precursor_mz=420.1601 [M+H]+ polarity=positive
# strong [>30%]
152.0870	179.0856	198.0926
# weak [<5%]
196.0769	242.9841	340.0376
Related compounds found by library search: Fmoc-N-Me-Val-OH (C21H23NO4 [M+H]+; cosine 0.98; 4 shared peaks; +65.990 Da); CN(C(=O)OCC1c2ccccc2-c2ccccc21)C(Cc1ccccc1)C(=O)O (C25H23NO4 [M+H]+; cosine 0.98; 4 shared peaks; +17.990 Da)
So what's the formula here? C25H22FNO4
Which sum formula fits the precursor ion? C25H23FNO4+
Give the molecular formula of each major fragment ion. 198.0926 C10H13FNO2+; 179.0856 C14H11+; 152.0870 C9H11FN+
SMILES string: CC(Cc1ccccc1F)(NC(=O)OCC1c2ccccc2-c2ccccc21)C(=O)O
MS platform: Orbitrap ID-X
CE: NCE 15
